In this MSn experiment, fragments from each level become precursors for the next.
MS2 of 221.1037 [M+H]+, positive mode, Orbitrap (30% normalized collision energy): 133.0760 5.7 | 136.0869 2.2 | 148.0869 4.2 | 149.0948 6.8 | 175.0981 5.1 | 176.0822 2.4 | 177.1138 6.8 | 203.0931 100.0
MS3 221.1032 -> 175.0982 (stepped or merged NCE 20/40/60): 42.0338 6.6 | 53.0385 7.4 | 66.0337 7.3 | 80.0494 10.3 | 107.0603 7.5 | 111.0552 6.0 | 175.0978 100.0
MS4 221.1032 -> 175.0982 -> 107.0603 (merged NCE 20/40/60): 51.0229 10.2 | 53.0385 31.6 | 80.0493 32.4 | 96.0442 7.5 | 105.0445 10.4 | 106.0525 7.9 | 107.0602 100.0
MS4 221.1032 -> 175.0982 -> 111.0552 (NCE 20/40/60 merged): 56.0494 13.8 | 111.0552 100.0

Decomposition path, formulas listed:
C10H13N4O2+ -(CH2O2)-> C9H11N4+ -(C3H4N2)-> C6H7N2+
Suggest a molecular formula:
C10H12N4O2
Best-matching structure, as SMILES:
Cc1cnn(-c2c(C(=O)O)c(C)nn2C)c1
